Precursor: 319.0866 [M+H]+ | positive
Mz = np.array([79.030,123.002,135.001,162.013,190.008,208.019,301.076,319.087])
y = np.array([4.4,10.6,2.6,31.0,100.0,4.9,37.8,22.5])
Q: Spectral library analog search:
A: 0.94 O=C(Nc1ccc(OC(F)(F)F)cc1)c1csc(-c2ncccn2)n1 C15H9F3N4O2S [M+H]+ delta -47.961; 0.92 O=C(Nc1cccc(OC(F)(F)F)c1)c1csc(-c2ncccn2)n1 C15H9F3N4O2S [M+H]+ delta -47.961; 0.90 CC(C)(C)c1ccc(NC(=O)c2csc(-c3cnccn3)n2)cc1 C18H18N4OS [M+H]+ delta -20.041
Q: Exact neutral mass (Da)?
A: 318.0787
Q: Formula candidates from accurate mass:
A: C14H14N4O3S (+2.1 ppm), C14H14F4N2S (-6.5 ppm), C11H10N8O4 (-10.0 ppm); 76 CHNOPSFCl formulas within 10 ppm
Q: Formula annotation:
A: C14H14N4O3S
Q: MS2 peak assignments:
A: 301.076 C14H13N4O2S+, 190.008 C8H4N3OS+, 162.013 C7H4N3S+, 123.002 C5H3N2S+, 79.030 C4H3N2+
Q: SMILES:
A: O=C(O)C1CCCN(C(=O)c2csc(-c3ncccn3)n2)C1
Q: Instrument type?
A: Bruker timsTOF Pro 2
Q: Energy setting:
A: 20/40/60 eV combined
Q: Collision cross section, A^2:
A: 167.7
